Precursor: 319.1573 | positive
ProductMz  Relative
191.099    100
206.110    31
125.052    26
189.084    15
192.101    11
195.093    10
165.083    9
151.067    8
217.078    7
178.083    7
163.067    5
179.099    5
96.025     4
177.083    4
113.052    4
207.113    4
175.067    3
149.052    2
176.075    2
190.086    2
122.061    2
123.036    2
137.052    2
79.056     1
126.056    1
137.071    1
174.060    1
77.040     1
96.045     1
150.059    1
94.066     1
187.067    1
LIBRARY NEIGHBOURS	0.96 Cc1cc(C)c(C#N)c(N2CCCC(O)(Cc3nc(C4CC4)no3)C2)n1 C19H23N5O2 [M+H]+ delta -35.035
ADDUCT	[M+H]+
CANDIDATE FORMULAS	C18H23ClN2O (+0.4 ppm), C16H19FN4O2 (+2.6 ppm), C16H27FOS2 (+4.0 ppm); 36 CHNOPSFCl formulas within 10 ppm
FORMULA	C16H19FN4O2
RDBE	9
GROUPS	alcohol; pyridine; piperidine; aryl fluoride
SMILES	OC1(Cc2nc(C3CC3)no2)CCCN(c2ccc(F)cn2)C1
INSTRUMENT	Bruker timsTOF Pro 2
COLLISION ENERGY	40 eV
CCS	171.4
